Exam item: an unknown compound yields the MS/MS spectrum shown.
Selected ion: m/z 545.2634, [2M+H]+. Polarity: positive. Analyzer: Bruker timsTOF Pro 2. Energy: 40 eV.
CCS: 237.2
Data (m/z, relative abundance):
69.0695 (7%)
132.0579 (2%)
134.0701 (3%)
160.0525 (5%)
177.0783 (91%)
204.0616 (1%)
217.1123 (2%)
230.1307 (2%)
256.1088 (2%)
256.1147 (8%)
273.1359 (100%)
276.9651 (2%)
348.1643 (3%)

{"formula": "C14H16N4O2", "smiles": "CC(c1nc(-c2ccc(NC(N)=O)cc2)no1)C1CC1"}
